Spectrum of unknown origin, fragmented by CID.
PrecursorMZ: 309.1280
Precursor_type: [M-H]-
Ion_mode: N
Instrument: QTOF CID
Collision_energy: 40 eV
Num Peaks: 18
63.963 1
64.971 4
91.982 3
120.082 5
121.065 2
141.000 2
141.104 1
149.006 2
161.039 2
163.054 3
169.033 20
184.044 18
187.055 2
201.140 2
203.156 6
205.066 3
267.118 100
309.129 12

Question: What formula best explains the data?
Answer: C15H22N2O3S
Question: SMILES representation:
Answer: CCc1ccccc1S(=O)(=O)NCC1CCN(C(C)=O)C1
